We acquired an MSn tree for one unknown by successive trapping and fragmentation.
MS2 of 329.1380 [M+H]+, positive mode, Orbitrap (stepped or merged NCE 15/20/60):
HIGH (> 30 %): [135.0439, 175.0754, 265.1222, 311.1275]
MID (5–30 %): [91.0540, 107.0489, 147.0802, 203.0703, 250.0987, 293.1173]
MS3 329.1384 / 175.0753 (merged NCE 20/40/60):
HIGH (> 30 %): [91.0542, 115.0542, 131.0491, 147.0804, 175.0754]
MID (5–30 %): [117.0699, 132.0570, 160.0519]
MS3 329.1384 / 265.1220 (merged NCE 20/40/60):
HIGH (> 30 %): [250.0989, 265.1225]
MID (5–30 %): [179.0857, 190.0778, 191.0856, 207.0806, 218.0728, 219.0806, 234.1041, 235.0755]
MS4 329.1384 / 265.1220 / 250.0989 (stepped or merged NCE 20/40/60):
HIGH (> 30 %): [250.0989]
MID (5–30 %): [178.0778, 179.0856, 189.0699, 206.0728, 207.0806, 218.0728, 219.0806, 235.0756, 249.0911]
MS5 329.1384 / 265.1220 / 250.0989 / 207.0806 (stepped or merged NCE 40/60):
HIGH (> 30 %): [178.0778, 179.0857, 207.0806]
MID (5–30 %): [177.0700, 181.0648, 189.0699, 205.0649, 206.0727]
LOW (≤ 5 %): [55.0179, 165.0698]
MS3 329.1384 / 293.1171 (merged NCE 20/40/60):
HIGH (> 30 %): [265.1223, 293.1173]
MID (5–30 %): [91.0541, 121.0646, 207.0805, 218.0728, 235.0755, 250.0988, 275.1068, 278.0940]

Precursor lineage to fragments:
C19H21O5+, minus C8H10O3 gives C11H11O2+
C19H21O5+, minus CH4O3 gives C18H17O2+, minus CH3 gives C17H14O2+, minus C2H3O gives C15H11O+
C19H21O5+, minus H4O2 gives C19H17O3+
{"formula": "C19H20O5", "smiles": "COc1ccccc1C(=O)C(CCC(=O)O)c1ccccc1OC"}
